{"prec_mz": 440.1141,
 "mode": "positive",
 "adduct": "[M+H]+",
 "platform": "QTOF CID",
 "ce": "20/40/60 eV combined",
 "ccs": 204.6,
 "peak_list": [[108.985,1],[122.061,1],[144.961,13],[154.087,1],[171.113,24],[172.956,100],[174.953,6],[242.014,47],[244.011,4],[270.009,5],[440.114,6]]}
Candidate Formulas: C20H23Cl2N3O4 (+0.6 ppm), C18H20F2N5O2PS (+5.7 ppm), C20H26NO4PS2 (+6.2 ppm), C22H19ClFN5S (+7.9 ppm); 248 CHNOPSFCl formulas within 10 ppm
Formula: C20H23Cl2N3O4
Precursor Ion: C20H24Cl2N3O4+
Fragments: 242.014 C11H10Cl2NO+; 172.956 C7H3Cl2O+; 171.113 C8H15N2O2+
Smiles: COCC1(c2noc(C3CCCN3C(=O)c3cc(Cl)cc(Cl)c3)n2)CCOCC1
Name: 5-[1-(3,5-dichlorobenzoyl)pyrrolidin-2-yl]-3-[4-(methoxymethyl)oxan-4-yl]-1,2,4-oxadiazole
